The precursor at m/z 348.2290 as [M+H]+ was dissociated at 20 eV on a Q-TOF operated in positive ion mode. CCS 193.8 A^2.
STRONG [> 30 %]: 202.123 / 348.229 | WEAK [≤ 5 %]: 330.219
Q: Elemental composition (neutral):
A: C19H29N3O3
Q: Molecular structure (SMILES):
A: O=C(NCC1(CO)COCCN1)c1ccc(N2CCCCCC2)cc1
